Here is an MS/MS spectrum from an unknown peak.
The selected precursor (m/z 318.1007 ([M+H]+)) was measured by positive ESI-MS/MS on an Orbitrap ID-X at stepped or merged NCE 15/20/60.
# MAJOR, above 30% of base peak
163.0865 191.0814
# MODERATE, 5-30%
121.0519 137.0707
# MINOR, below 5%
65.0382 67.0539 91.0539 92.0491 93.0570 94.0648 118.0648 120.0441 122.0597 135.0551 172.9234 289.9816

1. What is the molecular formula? C16H16ClN3O2
2. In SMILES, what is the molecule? CC(C(=O)Nc1ccccc1Cl)n1nc(C2CC2)ccc1=O
